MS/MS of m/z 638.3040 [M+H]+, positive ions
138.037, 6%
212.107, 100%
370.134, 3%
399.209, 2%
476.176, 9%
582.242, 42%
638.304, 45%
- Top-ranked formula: C38H43N3O4S
- MS2 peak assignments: 582.242 C34H36N3O4S+; 212.107 C14H14NO+
- Superclass/class: Pyridines and derivatives / Phenylpyridines
- Molecule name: Fiboflapon
- Structure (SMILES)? CCOc1ccc(-c2ccc(Cn3c(CC(C)(C)C(=O)O)c(SC(C)(C)C)c4cc(OCc5ccc(C)cn5)ccc43)cc2)cn1
- Instrument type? Orbitrap ID-X
- Which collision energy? NCE 20%
